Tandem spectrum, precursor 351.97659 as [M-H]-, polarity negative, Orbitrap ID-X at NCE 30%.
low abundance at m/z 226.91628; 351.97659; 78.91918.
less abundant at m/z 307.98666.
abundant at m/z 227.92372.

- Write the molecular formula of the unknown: C13H12BrN3O2S
- Inferred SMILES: c1nc2nc(SCC3CC4(CC4)C(=O)O3)[nH]c2cc1Br
